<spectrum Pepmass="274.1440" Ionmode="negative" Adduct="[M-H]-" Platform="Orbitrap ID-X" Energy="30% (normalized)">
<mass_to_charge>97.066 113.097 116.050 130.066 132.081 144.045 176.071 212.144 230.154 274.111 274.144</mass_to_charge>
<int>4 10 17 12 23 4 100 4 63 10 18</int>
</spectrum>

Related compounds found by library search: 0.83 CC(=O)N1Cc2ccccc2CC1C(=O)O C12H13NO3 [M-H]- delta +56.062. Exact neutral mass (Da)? 275.1521. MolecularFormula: C16H21NO3. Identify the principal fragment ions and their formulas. 230.154 C15H20NO-, 176.071 C10H10NO2-, 132.081 C9H10N-. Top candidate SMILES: CC(C)(C)CC(=O)N1CC(CC(=O)O)c2ccccc21.
